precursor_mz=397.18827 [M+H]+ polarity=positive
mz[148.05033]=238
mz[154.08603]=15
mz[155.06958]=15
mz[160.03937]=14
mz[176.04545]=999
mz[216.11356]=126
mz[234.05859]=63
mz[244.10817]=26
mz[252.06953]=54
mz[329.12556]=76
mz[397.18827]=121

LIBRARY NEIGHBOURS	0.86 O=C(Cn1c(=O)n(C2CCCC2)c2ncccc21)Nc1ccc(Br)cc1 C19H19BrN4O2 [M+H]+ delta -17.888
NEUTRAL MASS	396.1798
FORMULA	C21H24N4O4
FRAGMENTS	216.11356 C12H14N3O+, 176.04545 C8H6N3O2+, 148.05033 C7H6N3O+
SMILES	COc1ccc(OC)c(NC(=O)Cn2c(=O)n(C3CCCC3)c3ncccc32)c1
NAME	2-{3-CYCLOPENTYL-2-OXO-1H,2H,3H-IMIDAZO[4,5-B]PYRIDIN-1-YL}-N-(2,5-DIMETHOXYPHENYL)ACETAMIDE
INSTRUMENT	Orbitrap ID-X
COLLISION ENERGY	NCE 30%
